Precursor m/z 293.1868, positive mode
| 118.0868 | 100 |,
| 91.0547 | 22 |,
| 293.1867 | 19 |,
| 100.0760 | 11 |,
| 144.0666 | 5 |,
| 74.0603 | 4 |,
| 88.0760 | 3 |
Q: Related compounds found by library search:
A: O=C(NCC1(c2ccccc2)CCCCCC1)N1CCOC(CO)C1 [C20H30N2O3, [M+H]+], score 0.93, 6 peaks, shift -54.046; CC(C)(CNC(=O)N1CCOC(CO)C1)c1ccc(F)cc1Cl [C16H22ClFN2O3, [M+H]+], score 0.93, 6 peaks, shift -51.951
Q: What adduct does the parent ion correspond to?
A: [M+H]+
Q: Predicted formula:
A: C16H24N2O3
Q: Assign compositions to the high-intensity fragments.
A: 144.0666 C6H10NO3+, 118.0868 C5H12NO2+, 100.0760 C5H10NO+, 91.0547 C7H7+, 74.0603 C3H8NO+
Q: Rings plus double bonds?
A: 6
Q: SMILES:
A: CCC(CNC(=O)N1CCOC(CO)C1)c1ccccc1
Q: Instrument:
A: Bruker timsTOF Pro 2
Q: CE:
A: 20/40/60 eV combined
Q: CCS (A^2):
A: 165.0
